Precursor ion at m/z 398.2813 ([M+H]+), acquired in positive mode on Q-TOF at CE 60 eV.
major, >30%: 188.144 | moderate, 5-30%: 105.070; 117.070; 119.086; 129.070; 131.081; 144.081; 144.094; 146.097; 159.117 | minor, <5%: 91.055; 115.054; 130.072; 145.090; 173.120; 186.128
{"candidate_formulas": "C14H36FN9OS (-1.8 ppm), C24H35N3O2 (+2.8 ppm), C17H40FN5S2 (+7.8 ppm); 33 CHNOPSFCl formulas within 10 ppm", "formula": "C24H35N3O2", "smiles": "CC(C)c1cccc2c1CCN(CC(=O)N1CCC(C(=O)N3CCCC3)CC1)C2", "name": "2-[5-(propan-2-yl)-1,2,3,4-tetrahydroisoquinolin-2-yl]-1-[4-(pyrrolidine-1-carbonyl)piperidin-1-yl]ethan-1-one"}
